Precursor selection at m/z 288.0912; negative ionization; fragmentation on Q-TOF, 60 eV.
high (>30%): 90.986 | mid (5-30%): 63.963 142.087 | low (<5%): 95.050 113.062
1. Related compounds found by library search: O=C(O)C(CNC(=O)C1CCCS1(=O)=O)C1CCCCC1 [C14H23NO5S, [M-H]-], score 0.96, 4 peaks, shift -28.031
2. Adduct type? [M-H]-
3. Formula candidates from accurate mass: C8H15F4N5S (+0.2 ppm), C12H19NO5S (+0.3 ppm), C11H17FN3O3P (-2.4 ppm), C12H17ClFN3O2 (-3.0 ppm), C8H10F3N9 (-9.2 ppm); 36 CHNOPSFCl formulas within 10 ppm
4. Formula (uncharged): C12H19NO5S
5. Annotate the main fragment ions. 142.087 C7H12NO2-, 113.062 C6H9O2-, 95.050 C6H7O-, 90.986 C2H3O2S-, 63.963 O2S-
6. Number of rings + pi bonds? 4
7. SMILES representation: O=C(O)C(CNC(=O)C1CCCS1(=O)=O)CC1CC1
8. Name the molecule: 2-(cyclopropylmethyl)-3-[(1,1-dioxo-1lambda6-thiolan-2-yl)formamido]propanoic acid
